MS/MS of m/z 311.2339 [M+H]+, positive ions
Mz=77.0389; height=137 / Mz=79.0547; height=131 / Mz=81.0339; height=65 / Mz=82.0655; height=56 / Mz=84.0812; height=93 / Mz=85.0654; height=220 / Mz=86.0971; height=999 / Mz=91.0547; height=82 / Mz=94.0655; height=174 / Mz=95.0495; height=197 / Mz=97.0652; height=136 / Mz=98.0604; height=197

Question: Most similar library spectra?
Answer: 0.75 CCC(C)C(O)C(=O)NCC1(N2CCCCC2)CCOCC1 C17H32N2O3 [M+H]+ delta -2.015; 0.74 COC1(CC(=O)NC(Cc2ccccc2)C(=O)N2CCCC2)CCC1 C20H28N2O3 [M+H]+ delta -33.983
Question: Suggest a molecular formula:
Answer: C17H30N2O3
Question: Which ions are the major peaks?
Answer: 98.0604 C5H8NO+; 95.0495 C6H7O+; 94.0655 C6H8N+; 86.0971 C5H12N+; 85.0654 C5H9O+
Question: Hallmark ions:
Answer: 84.0812 = tetrahydropyridinium (piperidine type)
Question: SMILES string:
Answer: C1CCCN(C2(CNC(=O)C(OC)C3CC3)CCOCC2)C1
Question: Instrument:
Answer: Bruker timsTOF Pro 2
Question: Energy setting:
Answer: 60 eV
Question: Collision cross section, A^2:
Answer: 171.9
